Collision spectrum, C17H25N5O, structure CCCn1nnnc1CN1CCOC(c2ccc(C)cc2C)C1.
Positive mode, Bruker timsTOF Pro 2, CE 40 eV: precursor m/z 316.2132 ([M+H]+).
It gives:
MID-SIZE PEAKS (5-30%): 202.123 [C13H16NO+] 145.102 [C11H13+] 129.070 [C10H9+] 144.081 [C10H10N+] 186.128 [C13H16N+] | BIG PEAKS (above 30% of base peak): 204.139 [C13H18NO+] 158.097 [C11H12N+] 159.104 [C11H13N+] 119.086 [C9H11+] 156.081 [C11H10N+] 133.101 [C10H13+] 188.108 [C12H14NO+] 131.086 [C10H11+] 173.109 145.089 [C10H11N+] 189.115
